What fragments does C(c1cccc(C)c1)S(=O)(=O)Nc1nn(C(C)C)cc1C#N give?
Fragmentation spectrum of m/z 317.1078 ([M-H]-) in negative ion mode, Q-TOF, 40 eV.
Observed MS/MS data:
strong (>30%): 133.052
medium (5-30%): 90.009 106.028 106.041 148.075
weak (<5%): 91.017
